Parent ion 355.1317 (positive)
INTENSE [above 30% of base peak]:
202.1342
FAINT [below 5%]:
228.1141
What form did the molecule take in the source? [M+H]+. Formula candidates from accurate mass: C19H18F4O2 (+0.4 ppm), C18H19N4O2P (-0.4 ppm), C19H19ClN4O (-0.9 ppm), C15H28FO2PS2 (-2.3 ppm); 44 CHNOPSFCl formulas within 5 ppm. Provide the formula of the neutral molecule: C19H19ClN4O. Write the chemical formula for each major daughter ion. 202.1342 C12H16N3+. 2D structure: c1(NC(=O)N2CCN(c3cccc4[nH]ccc34)CC2)ccc(Cl)cc1. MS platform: Orbitrap ID-X. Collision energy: NCE 20%.
